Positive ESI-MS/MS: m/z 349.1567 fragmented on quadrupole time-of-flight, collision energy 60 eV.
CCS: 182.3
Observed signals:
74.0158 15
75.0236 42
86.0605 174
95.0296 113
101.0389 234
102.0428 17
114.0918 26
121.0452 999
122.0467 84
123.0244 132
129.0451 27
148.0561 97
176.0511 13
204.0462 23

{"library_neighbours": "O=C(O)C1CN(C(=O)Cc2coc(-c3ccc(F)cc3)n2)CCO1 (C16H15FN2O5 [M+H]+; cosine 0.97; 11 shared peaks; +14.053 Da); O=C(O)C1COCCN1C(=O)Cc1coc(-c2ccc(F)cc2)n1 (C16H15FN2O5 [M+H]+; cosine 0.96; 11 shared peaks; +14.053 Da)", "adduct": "[M+H]+", "formula": "C18H21FN2O4", "groups": "amide, methoxy, benzene ring, morpholine, aryl fluoride", "smiles": "COCCC1COCCN1C(=O)Cc1coc(-c2ccc(F)cc2)n1"}
